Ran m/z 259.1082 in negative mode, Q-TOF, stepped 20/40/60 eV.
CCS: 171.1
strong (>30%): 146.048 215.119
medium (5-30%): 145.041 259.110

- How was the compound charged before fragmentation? [M-H]-
- Exact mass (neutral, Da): 260.1161
- Candidate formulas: C10H20F3O2P (+0.7 ppm), C14H16N2O3 (-2.4 ppm), C9H16F4N2O2 (+2.6 ppm), C10H12N8O (+8.0 ppm); 18 CHNOPSFCl formulas within 10 ppm
- Anyone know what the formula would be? C14H16N2O3
- Peak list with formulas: 215.119 C13H15N2O-; 146.048 C8H6N2O-; 145.041 C8H5N2O-
- Resolved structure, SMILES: Cc1ccc2oc(N3CCCC(C(=O)O)C3)nc2c1
